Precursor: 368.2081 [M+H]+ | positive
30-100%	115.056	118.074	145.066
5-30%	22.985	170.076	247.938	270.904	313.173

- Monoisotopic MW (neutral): 367.2008
- Candidate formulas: C20H25N5O2 (0.0 ppm), C11H27FN9O2P (-0.3 ppm), C12H26FN7O5 (+7.8 ppm), C17H29N5O2S (-9.2 ppm); 34 CHNOPSFCl formulas within 10 ppm
- Elemental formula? C20H25N5O2
- Product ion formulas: 145.066 C10H9O+, 115.056 C9H7+
- Proposed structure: CN(Cc1cc(=O)[nH]c(N)n1)C1CCN(C(=O)c2ccc3c(c2)CCC3)C1
- Which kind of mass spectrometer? Bruker timsTOF Pro 2
- Collision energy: 60 eV
- Collision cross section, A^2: 188.3
